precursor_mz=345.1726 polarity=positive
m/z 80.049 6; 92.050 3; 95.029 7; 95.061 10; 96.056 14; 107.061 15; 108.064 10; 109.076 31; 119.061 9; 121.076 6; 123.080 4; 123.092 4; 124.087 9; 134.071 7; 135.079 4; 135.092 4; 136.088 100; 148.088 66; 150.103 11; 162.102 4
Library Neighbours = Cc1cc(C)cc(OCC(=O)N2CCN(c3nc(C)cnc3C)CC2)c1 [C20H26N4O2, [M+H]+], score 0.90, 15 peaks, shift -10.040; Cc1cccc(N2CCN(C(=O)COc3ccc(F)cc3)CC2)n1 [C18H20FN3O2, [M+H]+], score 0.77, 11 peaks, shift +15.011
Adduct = [M+H]+
Neutral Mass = 344.1649
Formula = C18H21FN4O2
Fragments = 124.087 C6H10N3+, 119.061 C7H7N2+, 109.076 C6H9N2+, 107.061 C6H7N2+, 95.061 C5H7N2+
Smiles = Cc1cnc(C)c(N2CCN(C(=O)COc3ccc(F)cc3)CC2)n1
Instrument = Bruker timsTOF Pro 2
Collision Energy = 60 eV
Ccs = 169.4
